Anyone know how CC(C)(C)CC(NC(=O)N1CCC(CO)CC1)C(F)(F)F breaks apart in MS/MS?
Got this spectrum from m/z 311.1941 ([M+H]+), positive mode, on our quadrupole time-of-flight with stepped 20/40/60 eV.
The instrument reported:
masses = np.array([98.0967, 116.1073, 142.0867, 311.1944])
heights = np.array([0.19, 0.85, 0.19, 1.00])
